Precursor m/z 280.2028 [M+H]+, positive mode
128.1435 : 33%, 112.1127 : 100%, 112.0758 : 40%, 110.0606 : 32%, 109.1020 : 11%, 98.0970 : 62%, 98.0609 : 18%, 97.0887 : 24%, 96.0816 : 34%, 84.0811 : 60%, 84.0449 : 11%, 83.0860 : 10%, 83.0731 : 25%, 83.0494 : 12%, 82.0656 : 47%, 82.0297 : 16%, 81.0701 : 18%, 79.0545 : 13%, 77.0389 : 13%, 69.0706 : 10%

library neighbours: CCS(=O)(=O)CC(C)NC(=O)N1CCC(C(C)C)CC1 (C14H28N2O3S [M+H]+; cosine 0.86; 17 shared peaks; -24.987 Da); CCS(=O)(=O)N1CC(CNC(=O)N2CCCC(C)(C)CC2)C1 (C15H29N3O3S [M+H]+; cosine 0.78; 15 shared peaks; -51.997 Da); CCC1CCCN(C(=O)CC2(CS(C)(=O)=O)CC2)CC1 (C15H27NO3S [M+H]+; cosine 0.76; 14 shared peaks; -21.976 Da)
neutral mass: 279.1947
formula: C15H25N3O2
fragments: 112.1127 C7H14N+, 98.0970 C6H12N+, 84.0811 C5H10N+
smiles: CCc1cc(CNC(=O)N2CCCC(C)(C)CC2)on1
instrument: Bruker timsTOF Pro 2
collision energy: 60 eV
ccs: 171.8
